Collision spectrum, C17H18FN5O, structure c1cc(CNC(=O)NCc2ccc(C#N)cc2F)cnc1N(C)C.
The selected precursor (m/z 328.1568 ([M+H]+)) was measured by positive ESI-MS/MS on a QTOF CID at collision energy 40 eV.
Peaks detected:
#m/e	Relative intensity
121.0764	7
135.0922	14
152.1188	10
163.0746	7
176.0824	5
178.0983	100
CCS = 168.7
